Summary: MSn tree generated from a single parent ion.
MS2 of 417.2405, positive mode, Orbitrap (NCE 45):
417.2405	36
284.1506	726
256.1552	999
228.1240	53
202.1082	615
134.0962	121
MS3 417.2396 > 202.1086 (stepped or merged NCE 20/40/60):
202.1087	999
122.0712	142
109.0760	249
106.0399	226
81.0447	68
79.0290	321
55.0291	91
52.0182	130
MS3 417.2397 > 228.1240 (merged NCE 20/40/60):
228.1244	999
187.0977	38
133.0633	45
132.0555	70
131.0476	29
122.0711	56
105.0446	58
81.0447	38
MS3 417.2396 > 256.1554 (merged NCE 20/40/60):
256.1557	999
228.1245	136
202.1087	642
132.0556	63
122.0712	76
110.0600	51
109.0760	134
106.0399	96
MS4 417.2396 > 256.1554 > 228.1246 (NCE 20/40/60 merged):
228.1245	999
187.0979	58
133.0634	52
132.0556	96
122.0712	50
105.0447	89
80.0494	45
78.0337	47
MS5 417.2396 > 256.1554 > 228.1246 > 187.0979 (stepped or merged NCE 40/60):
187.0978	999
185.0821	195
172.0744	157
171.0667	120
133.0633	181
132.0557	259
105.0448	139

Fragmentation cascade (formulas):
C24H29N6O+ -(C14H17NO)-> C10H12N5+
C24H29N6O+ -(C12H15NO)-> C12H14N5+
C24H29N6O+ -(C10H11NO)-> C14H18N5+ -(C2H4)-> C12H14N5+ -(C2H3N)-> C10H11N4+
Q: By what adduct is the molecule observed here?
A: [M+H]+
Q: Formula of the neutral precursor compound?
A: C24H28N6O
Q: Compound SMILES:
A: C1c2ccccc2CCN1C(=O)C1CCN(c2nccc(-n3nc(C)cc3C)n2)CC1
Q: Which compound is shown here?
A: 2-{1-[4-(3,5-DIMETHYL-1H-PYRAZOL-1-YL)PYRIMIDIN-2-YL]PIPERIDINE-4-CARBONYL}-1,2,3,4-TETRAHYDROISOQUINOLINE
